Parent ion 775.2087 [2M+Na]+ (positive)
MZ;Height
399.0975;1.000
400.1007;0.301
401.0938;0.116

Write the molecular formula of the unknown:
C18H20N2O5S
Which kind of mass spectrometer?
Bruker timsTOF Pro 2
CE:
40 eV
Collision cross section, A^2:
259.3
